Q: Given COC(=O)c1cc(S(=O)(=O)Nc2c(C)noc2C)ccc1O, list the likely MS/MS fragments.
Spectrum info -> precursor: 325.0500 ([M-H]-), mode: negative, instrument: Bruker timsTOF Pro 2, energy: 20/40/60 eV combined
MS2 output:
+++ above 30% of base peak: 91.0185,119.0134,182.9755,215.0020. ++ 5-30%: 150.0322,151.0397,213.9940,325.0496. + below 5%: 89.0030,90.0106,93.0341,166.0268.
CCS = 235.4
